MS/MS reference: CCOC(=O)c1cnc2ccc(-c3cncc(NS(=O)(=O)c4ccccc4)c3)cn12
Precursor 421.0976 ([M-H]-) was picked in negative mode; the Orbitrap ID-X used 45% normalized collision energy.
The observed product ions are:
**0-5%** 255.0338,301.1086,93.0345,357.1338,322.0644,279.0876,141.0016,270.0901,207.0675
**5-30%** 283.0978,258.1025,281.1034,208.0750
**30-100%** 349.0747,393.0645,421.0956,285.1135,209.0828
